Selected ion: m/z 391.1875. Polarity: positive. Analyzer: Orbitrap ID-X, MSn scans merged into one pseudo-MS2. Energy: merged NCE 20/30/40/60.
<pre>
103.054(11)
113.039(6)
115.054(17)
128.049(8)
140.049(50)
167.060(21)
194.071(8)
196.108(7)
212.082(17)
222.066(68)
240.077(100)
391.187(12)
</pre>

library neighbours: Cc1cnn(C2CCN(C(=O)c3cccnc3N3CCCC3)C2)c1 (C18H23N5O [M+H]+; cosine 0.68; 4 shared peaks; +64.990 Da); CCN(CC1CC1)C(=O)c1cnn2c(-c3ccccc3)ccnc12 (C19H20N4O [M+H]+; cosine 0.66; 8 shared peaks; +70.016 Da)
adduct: [M+H]+
candidate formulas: C21H22N6O2 (-0.5 ppm), C23H25F3O2 (-1.1 ppm), C16H30F4N2S2 (+4.0 ppm), C17H30ClF3O4 (+4.5 ppm); 56 CHNOPSFCl formulas within 5 ppm
formula: C21H22N6O2
precursor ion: C21H23N6O2+
smiles: O=C(c1cnn2c(-c3ccccc3)ccnc12)N1CCC(N2CCNC2=O)CC1
